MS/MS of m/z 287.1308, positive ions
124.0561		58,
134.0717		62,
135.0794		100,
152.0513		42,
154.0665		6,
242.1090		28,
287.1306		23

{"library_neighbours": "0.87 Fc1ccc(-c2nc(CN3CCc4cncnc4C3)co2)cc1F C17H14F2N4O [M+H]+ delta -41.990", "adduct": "[M+H]+", "formula": "C15H15FN4O", "smiles": "NC(=O)C(c1ccc(F)cc1)N1CCc2cncnc2C1", "name": "2-(4-fluorophenyl)-2-{5H,6H,7H,8H-pyrido[3,4-d]pyrimidin-7-yl}acetamide", "instrument": "Bruker timsTOF Pro 2", "collision_energy": "20 eV", "ccs": "164.6"}
